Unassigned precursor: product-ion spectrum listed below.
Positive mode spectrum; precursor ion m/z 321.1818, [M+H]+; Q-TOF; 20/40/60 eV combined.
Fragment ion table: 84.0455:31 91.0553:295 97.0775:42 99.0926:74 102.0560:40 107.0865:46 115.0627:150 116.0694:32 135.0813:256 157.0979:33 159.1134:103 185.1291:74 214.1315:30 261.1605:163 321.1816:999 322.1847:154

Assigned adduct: [M+H]+. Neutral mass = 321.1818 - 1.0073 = 320.1745 Da.
10 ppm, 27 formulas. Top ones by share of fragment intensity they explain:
C10H24N8O2S +0.7 ppm, 87%
C17H24N2O4 +2.9 ppm, 85%
C11H25N6O3P +6.1 ppm, 87%
C10H21FN8O3 +7.7 ppm, 87%
C12H22F2N6O2 -8.5 ppm, 87%
Candidate C17H24N2O4 preferred (+2.9 ppm, RDBE 7); candidates such as C10H24N8O2S achieve the same coverage only with more heteroatom kinds.
My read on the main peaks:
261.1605 C15H21N2O2+, loss of acetic acid (C2H4O2)
185.1291 C9H17N2O2+, loss of C8H8O2
159.1134 C7H15N2O2+, loss of C10H10O2
135.0813 C9H11O+, loss of C8H14N2O3
115.0627 C5H9NO2+, loss of C12H16NO2
99.0926 C5H11N2+, loss of C12H14O4
91.0553 C7H7+, loss of C10H18N2O4
What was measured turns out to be Cc1ccccc1OC(C)C(=O)N1CCN(CCC(=O)O)CC1, i.e. C17H24N2O4.
